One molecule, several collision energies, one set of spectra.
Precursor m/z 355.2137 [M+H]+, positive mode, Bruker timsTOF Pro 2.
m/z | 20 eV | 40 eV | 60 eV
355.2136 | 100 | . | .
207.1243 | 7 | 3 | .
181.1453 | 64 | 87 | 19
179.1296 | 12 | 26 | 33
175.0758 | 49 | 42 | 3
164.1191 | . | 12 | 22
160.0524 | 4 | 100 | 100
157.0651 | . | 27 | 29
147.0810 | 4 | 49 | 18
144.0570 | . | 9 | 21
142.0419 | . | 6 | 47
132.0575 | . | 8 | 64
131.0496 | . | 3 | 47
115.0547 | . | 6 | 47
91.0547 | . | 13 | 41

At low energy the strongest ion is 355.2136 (C20H27N4O2+), but at high energy 160.0524 (C8H6N3O+) outgrows it.
- Can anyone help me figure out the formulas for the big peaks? 181.1453 C9H17N4+; 179.1296 C9H15N4+; 175.0758 C11H11O2+; 164.1191 C9H14N3+; 160.0524 C8H6N3O+; 157.0651 C11H9O+; 147.0810 C10H11O+; 144.0570 C8H6N3+
- What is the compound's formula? C20H26N4O2
- Any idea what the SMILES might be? CCc1nc(C2CCN(C(=O)C3CC3c3ccc(OC)cc3)CC2)n[nH]1
- What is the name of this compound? rac-4-(5-ethyl-1H-1,2,4-triazol-3-yl)-1-[(1R,2R)-2-(4-methoxyphenyl)cyclopropanecarbonyl]piperidine
